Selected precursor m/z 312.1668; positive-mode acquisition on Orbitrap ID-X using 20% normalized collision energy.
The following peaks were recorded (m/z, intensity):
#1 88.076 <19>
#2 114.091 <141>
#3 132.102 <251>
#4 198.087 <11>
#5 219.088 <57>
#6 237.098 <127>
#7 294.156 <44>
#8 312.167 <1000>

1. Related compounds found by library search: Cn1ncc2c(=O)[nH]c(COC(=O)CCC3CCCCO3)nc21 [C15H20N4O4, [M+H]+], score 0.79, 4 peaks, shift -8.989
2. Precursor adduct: [M+H]+
3. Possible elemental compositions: C13H21N5O4 (+0.5 ppm), C8H22ClN9O2 (+3.3 ppm), C14H17N9 (-3.8 ppm), C15H28Cl2FN (+4.0 ppm), C16H20F3N3 (-4.5 ppm); 12 CHNOPSFCl formulas within 5 ppm
4. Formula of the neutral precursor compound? C13H21N5O4
5. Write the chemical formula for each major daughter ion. 237.098 C10H13N4O3+; 132.102 C6H14NO2+; 114.091 C6H12NO+
6. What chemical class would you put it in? Organoheterocyclic compounds > Imidazopyrimidines > Purines and purine derivatives
7. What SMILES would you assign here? CN(CCO)CC(O)Cn1cnc2c1c(=O)n(C)c(=O)n2C
8. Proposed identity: Xanthinol
